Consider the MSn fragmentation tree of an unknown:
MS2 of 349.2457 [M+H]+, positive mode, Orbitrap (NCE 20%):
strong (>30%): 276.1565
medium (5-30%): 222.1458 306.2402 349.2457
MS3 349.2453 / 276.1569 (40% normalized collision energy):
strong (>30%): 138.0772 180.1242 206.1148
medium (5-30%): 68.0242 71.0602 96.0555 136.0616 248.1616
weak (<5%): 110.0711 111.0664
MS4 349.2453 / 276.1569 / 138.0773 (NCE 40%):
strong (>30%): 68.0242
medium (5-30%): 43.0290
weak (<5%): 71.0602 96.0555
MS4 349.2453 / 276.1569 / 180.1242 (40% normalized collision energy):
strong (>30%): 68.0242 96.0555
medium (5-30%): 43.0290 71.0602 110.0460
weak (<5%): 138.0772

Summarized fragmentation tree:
C16H29N8O+, minus C4H11N gives C12H18N7O+, minus C7H10N2O gives C5H8N5+
C16H29N8O+, minus C4H11N gives C12H18N7O+, minus C4H4N2O gives C8H14N5+
formula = C16H28N8O
smiles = CCNc1nc(NC(C)C)nc(N(C#N)C(C)C(=O)N(CC)CC)n1
